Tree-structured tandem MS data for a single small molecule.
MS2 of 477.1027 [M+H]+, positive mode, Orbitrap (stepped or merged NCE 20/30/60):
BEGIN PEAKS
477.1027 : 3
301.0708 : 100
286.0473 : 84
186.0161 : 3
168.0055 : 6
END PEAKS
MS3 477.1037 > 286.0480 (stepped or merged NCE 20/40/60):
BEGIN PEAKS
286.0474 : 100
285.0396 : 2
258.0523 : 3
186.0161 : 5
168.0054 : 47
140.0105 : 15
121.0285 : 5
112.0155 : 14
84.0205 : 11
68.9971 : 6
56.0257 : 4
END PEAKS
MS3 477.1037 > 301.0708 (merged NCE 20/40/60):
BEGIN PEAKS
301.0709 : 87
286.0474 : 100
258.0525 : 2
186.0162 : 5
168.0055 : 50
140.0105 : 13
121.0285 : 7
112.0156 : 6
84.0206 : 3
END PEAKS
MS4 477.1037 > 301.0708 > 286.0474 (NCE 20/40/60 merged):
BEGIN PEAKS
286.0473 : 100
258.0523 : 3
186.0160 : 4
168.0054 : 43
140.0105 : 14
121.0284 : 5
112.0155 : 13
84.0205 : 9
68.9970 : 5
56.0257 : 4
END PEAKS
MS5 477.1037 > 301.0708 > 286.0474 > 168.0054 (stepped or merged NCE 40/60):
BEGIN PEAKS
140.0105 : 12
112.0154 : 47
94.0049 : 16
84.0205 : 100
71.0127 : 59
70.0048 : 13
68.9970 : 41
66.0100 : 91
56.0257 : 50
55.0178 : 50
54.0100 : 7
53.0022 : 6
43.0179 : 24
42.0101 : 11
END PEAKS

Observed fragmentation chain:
C22H21O12+ -(C7H11O6)-> C15H10O6+
C22H21O12+ -(C6H8O6)-> C16H13O6+ -(CH3)-> C15H10O6+
- Which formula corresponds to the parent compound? C22H20O12
- Compound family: Phenylpropanoids and polyketides > Flavonoids > Flavonoid glycosides
- Please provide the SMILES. COc1c(OC2OC(C(=O)O)C(O)C(O)C2O)cc2oc(-c3ccc(O)cc3)cc(=O)c2c1O
- Name: 6-O-Methylscutellarin
